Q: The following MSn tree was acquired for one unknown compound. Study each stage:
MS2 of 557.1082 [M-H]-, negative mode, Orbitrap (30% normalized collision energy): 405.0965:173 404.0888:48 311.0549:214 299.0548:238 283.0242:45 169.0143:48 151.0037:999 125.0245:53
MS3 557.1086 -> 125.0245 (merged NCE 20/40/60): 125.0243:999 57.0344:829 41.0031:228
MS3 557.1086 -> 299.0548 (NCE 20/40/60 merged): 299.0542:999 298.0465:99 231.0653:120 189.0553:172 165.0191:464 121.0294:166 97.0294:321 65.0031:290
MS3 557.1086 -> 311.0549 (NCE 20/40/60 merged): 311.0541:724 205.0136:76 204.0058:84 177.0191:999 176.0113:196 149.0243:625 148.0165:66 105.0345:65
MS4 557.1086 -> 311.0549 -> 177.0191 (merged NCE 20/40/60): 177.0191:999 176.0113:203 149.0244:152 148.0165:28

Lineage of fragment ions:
C30H21O11- -(C24H16O8)-> C6H5O3-
C30H21O11- -(C14H10O5)-> C16H11O6-
C30H21O11- -(C13H10O5)-> C17H11O6- -(C8H6O2)-> C9H5O4-
formula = C30H22O11
class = Phenylpropanoids and polyketides > 2-arylbenzofuran flavonoids
smiles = O=C1c2c(O)cc(O)cc2OC12c1c(cc(O)c3c1OC(c1ccc(O)cc1)C(O)C3)OC2(O)c1ccc(O)cc1
